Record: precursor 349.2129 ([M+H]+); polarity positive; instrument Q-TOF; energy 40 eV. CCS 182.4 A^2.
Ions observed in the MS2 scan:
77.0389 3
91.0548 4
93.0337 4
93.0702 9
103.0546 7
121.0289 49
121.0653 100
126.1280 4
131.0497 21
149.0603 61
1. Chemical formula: C19H28N2O4
2. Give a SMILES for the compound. N(C(=O)COC(=O)c1ccccc1OCC)C1CCN(C(C)C)CC1
